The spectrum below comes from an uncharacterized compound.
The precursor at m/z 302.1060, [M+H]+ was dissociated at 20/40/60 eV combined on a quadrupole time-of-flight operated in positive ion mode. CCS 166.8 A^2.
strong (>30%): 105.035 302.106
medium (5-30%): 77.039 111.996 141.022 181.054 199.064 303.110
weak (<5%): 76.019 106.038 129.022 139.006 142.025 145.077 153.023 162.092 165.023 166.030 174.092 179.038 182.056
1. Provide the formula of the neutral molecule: C16H16ClN3O
2. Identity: N-[1-(3-chloropyridin-2-yl)pyrrolidin-3-yl]benzamide
3. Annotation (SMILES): C1CN(c2ncccc2Cl)CC1NC(=O)c1ccccc1
